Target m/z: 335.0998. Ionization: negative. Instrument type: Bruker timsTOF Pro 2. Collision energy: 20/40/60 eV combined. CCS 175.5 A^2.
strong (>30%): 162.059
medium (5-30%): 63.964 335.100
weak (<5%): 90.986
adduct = [M-H]-
formula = C12H18F2N4O3S
groups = sulfone; urea; pyrazole
smiles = CC1CCN(C(=O)Nc2cnn(CC(F)F)c2)CCS1(=O)=O
name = N-[1-(2,2-difluoroethyl)-1H-pyrazol-4-yl]-7-methyl-1,1-dioxo-1lambda6,4-thiazepane-4-carboxamide
